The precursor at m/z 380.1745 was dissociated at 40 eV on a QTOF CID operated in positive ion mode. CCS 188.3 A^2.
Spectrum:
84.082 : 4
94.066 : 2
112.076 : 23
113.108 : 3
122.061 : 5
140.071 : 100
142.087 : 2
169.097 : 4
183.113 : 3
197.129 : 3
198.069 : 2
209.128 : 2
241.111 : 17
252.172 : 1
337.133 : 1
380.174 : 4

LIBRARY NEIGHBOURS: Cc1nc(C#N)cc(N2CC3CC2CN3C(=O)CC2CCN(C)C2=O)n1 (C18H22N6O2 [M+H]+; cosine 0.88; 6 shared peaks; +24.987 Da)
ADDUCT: [M+H]+
FORMULA: C19H26ClN3O3
FRAGMENTS: 241.111 C12H18ClN2O+, 140.071 C7H10NO2+, 112.076 C6H10NO+
SMILES: CN1CCC(C(=O)N2CCN(CCOc3ccc(Cl)cc3)CC2)CC1=O
